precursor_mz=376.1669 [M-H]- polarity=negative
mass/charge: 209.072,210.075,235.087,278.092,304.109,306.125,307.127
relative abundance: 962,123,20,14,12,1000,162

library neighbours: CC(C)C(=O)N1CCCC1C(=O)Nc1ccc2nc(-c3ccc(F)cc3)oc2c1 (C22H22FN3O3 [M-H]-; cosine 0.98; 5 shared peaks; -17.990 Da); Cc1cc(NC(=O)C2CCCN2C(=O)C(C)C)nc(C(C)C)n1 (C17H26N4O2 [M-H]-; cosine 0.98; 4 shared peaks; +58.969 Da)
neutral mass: 377.1739
formula: C22H23N3O3
precursor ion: C22H22N3O3-
smiles: CCCC(=O)N1CCCC1C(=O)Nc1ccc(-c2nc3ccccc3o2)cc1
instrument: Bruker timsTOF Pro 2
collision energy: 40 eV
ccs: 225.5
